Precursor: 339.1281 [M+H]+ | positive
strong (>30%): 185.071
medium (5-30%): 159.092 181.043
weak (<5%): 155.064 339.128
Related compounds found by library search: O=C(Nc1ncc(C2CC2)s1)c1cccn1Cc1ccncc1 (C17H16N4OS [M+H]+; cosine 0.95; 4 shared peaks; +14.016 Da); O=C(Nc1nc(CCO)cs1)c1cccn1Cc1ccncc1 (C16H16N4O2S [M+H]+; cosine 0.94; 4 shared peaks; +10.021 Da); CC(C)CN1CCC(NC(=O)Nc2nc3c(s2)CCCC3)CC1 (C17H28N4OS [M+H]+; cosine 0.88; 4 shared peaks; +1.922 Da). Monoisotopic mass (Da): 338.1201. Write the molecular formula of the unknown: C18H18N4OS. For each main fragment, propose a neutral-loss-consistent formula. 185.071 C11H9N2O+; 181.043 C8H9N2OS+; 159.092 C10H11N2+. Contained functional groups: amide, pyridine, thiazole. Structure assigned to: 1-[(pyridin-4-yl)methyl]-N-(4,5,6,7-tetrahydro-1,3-benzothiazol-2-yl)-1H-pyrrole-2-carboxamide. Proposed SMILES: O=C(Nc1nc2c(s1)CCCC2)c1cccn1Cc1ccncc1. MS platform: Orbitrap ID-X. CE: NCE 30%.
